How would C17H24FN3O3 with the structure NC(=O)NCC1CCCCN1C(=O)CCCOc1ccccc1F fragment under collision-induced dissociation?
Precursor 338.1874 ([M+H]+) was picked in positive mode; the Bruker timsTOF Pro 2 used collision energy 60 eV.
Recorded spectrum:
209.128 16.7 "C11H17N2O2+"; 141.103 83.1 "C7H13N2O+"; 125.040 23.3 "C7H6FO+"
98.097 100.0 "C6H12N+"; 97.089 30.5 "C6H11N+"; 96.081 37.4 "C6H10N+"
82.066 28.5 "C5H8N+"; 82.029 22.2; 81.071 41.4 "C6H9+"
79.055 26.5; 77.039 13.3 "C6H5+"; 69.034 12.2 "C4H5O+"
Ion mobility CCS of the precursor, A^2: 175.5
